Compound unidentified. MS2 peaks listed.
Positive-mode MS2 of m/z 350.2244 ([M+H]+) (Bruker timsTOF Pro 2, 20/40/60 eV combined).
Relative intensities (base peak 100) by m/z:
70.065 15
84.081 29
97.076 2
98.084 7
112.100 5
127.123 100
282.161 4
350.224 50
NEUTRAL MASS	349.2166
PRECURSOR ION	C19H29FN3O2+
FRAGMENTS	127.123 C7H15N2+, 84.081 C5H10N+, 70.065 C4H8N+
FORMULA	C19H28FN3O2
RDBE	7
GROUPS	amide; tertiary amine; benzene ring; piperazine; aryl fluoride
SMILES	N(C(=O)C(C)N1CCN(C)CC1)c1ccc(F)cc1OC1CCCC1
